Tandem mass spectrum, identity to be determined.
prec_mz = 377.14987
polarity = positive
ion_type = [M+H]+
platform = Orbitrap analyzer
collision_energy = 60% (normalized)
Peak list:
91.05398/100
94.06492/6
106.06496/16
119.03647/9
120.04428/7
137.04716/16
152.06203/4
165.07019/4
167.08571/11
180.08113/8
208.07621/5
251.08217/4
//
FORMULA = C22H20N2O4
SMILES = N(N=Cc1cccc(OC)c1OCc1ccccc1)c1ccccc1C(=O)O
